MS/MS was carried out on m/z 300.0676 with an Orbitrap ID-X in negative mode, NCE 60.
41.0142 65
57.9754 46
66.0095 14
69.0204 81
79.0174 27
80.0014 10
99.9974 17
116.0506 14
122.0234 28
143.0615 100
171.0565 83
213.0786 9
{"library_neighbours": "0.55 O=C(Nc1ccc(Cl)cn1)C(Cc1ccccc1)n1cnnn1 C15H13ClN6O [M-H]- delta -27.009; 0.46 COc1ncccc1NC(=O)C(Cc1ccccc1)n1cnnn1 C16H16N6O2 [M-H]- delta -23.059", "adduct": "[M-H]-", "candidate_formulas": "C12H11N7OS (+1.0 ppm), C9H9F6N5 (-4.4 ppm), C10H21FNO2PS2 (+4.5 ppm); 26 CHNOPSFCl formulas within 5 ppm", "formula": "C12H11N7OS", "fragments": "122.0234 C4H2N4O-; 116.0506 C8H6N-; 99.9974 C2H2N3S-; 79.0174 C3HN3-; 69.0204 CHN4-; 66.0095 C2N3-", "smiles": "O=C(Nc1nncs1)C(Cc1ccccc1)n1cnnn1"}
